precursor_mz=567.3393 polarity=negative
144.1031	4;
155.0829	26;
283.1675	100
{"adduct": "[2M-H]-", "neutral_mass": "284.1736", "formula": "C14H24N2O4", "smiles": "CC(C)CC(CNC(=O)C1CCN(C)C(=O)C1)C(=O)O", "instrument": "Bruker timsTOF Pro 2", "collision_energy": "20/40/60 eV combined", "ccs": "239.2"}
